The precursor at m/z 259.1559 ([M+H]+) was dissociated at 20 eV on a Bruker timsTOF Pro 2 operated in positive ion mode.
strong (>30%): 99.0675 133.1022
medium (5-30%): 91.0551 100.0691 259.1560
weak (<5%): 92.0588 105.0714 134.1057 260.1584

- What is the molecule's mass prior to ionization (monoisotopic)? 258.1481
- Which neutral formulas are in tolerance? C14H18N4O (+2.2 ppm), C14H26S2 (+4.0 ppm), C13H23ClN2O (-4.9 ppm), C9H18F4N4 (+7.2 ppm), C13H22O5 (+7.4 ppm); 10 CHNOPSFCl formulas within 10 ppm
- Formula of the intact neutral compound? C14H18N4O
- Formula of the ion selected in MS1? C14H19N4O+
- What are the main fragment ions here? 133.1022 C10H13+; 99.0675 C3H7N4+; 91.0551 C7H7+
- Which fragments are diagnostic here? 91.0551 = benzyl/tropylium
- Assigned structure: Cn1cnnc1NC(=O)C(c1ccccc1)C(C)C
